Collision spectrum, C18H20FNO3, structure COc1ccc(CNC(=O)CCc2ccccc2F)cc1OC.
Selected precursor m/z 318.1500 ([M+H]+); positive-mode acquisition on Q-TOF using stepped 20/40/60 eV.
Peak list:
strong (>30%): 151.0764
medium (5-30%): 107.0496 108.0578 135.0455
weak (<5%): 90.0466 91.0551 105.0340 123.0613
